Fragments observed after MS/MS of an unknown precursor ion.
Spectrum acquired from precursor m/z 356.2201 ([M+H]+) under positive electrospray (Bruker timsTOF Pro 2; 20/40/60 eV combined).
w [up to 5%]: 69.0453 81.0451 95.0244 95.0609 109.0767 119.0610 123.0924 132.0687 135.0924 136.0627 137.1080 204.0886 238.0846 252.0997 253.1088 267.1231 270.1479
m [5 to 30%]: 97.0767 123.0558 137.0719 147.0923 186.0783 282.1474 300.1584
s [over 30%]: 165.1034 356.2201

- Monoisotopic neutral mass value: 355.2121
- Which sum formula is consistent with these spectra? C18H25N7O
- How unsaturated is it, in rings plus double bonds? 10
- Substructure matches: aniline nitrogen; imidazole; pyrazole; pyrimidine
- Top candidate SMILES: CCn1ccnc1C1OCCC1Nc1ncnc2c1cnn2C(C)(C)C
